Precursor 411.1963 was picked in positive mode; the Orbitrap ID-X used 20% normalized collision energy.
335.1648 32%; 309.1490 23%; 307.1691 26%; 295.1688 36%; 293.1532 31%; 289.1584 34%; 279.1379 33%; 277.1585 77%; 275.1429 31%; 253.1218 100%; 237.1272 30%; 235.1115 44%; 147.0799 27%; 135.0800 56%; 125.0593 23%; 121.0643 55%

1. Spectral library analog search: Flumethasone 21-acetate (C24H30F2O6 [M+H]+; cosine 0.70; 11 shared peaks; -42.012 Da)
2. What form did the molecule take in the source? [M+H]+
3. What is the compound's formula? C22H28F2O5
4. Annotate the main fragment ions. 335.1648 C19H24FO4+, 253.1218 C17H17O2+, 147.0799 C10H11O+, 135.0800 C9H11O+, 121.0643 C8H9O+
5. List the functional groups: ketone, alcohol, steroid-type tetracycle
6. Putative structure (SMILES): CC1CC2C3CC(F)C4=CC(=O)C=CC4(C)C3(F)C(O)CC2(C)C1(O)C(=O)CO
